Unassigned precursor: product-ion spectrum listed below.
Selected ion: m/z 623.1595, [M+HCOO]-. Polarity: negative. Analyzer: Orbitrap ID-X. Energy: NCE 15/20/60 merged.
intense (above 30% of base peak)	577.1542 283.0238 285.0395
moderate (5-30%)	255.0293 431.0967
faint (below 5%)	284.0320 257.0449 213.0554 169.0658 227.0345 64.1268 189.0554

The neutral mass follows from [M+HCOO]- as 623.1595 - 44.9982 = 578.1613 Da.
5 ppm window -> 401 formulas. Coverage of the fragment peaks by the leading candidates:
C29H24F2N4O7 0.0 ppm, 99%
C25H20F6N8O2 -0.1 ppm, 99%
C31H30O9S +0.4 ppm, 99%
C27H30O14 -3.9 ppm, 99%
Tied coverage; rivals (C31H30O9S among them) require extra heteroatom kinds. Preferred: C27H30O14, -3.9 ppm, RDBE 13.
Candidate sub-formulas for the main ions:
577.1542 C27H29O14-, loss of formic acid from the adduct (CH2O2)
431.0967 C21H19O10-, loss of C7H12O6
285.0395 C15H9O6-, loss of C13H22O10
284.0320 C15H8O6-, loss of C13H23O10
283.0238 C15H7O6-, loss of C13H24O10
257.0449 C14H9O5-, loss of C14H22O11
255.0293 C14H7O5-, loss of C14H24O11
Thus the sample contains Kaempferitrin (C27H30O14), drawn as CC1OC(Oc2cc(O)c3c(=O)c(OC4OC(C)C(O)C(O)C4O)c(-c4ccc(O)cc4)oc3c2)C(O)C(O)C1O.
Assign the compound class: Flavonoids / Flavonoid glycosides
